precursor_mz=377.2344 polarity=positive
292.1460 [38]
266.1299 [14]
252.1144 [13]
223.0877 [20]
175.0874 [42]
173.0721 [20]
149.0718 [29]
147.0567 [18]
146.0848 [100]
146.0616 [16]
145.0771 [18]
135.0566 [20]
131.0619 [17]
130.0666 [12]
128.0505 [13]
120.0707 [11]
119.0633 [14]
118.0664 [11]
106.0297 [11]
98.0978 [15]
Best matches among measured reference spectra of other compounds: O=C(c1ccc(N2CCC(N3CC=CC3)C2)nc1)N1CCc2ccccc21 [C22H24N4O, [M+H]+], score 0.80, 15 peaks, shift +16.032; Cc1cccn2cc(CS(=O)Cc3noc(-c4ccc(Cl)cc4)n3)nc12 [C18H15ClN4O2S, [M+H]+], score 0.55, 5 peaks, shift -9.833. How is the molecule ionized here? [M+H]+. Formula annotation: C23H28N4O. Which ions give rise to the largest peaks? 292.1460 C18H18N3O+, 175.0874 C10H11N2O+, 146.0848 C9H10N2+. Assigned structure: n1cc(C(=O)N2CCc3ccccc32)ccc1N1CCC(N2CCCCC2)C1. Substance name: 1-{6-[3-(piperidin-1-yl)pyrrolidin-1-yl]pyridine-3-carbonyl}-2,3-dihydro-1H-indole. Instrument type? Bruker timsTOF Pro 2. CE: 60 eV. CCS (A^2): 196.4.
